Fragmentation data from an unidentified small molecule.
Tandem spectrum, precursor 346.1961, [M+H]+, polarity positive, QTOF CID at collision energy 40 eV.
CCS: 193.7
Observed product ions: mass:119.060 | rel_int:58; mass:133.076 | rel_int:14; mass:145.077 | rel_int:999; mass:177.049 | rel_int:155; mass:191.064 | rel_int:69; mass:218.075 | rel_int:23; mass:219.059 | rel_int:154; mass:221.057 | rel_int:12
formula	C19H27N3OS
smiles	C(SCc1cn2cc(C)ccc2n1)C(=O)NC1CCC(C)(C)CC1
name	N-(4,4-dimethylcyclohexyl)-2-[({6-methylimidazo[1,2-a]pyridin-2-yl}methyl)sulfanyl]acetamide
